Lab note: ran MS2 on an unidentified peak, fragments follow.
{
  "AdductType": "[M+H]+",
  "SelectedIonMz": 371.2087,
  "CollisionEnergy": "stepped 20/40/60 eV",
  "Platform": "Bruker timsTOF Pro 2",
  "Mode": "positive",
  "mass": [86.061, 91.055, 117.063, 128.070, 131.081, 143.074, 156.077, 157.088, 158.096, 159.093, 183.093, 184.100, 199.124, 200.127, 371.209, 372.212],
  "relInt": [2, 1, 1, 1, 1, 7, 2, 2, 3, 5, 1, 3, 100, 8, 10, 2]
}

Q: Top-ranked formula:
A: C20H26N4O3
Q: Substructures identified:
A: amide; alcohol; benzene ring; pyrrolidine; pyrazole
Q: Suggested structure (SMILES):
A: CC(=O)N1CC(O)CC1C(=O)NC(C)c1ccc(-n2nc(C)cc2C)cc1
